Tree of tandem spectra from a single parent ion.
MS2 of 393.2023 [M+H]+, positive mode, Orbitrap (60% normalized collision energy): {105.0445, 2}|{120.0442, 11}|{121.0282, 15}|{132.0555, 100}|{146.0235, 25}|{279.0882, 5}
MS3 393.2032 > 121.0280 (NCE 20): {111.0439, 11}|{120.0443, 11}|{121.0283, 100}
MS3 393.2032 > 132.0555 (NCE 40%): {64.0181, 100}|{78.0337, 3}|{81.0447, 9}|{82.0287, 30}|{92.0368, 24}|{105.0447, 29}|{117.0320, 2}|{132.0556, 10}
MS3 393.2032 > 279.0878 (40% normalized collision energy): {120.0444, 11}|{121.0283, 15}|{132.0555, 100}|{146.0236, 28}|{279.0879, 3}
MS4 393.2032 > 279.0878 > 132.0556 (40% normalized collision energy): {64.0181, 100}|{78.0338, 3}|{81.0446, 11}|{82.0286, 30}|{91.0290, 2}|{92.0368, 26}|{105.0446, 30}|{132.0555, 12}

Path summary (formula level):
C21H25N6O2+ -(C14H19N3O2)-> C7H6N3+
C21H25N6O2+ -(C6H14N2)-> C15H11N4O2+ -(C8H5NO2)-> C7H6N3+
What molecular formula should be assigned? C21H24N6O2. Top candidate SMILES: Cc1nc(C(=O)Nc2ccc(C(=O)N3CCN(CC)CC3)cc2)c2cc[nH]c2n1.
